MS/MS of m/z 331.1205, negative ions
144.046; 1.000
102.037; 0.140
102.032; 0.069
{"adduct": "[M-H]-", "formula": "C19H16N4O2", "fragments": "144.046 C9H6NO-", "smiles": "C#CCNC(=O)c1ccc(NCc2cc(-c3ccccc3)on2)nc1", "instrument": "Bruker timsTOF Pro 2", "collision_energy": "40 eV", "ccs": "189.9"}
